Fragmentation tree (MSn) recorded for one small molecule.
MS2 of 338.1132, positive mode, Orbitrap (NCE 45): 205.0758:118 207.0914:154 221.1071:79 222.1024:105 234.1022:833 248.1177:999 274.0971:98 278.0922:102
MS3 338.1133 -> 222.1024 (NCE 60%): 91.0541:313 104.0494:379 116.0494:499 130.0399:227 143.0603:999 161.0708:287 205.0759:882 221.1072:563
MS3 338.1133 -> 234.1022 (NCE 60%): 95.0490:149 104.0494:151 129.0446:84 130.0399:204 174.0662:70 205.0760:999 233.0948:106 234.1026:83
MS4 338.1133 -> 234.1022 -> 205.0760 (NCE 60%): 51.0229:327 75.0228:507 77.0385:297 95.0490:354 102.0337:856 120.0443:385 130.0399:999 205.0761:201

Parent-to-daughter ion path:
C18H16N3O4+ -(C4H4O4)-> C14H12N3+
C18H16N3O4+ -(C3H4O4)-> C15H12N3+ -(CH3N)-> C14H9N2+
Adduct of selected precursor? [M+H]+
Give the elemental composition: C18H15N3O4
Assigned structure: c1ccccc1-c1nc(NC(CC(=O)O)C(=O)O)c2ccccc2n1
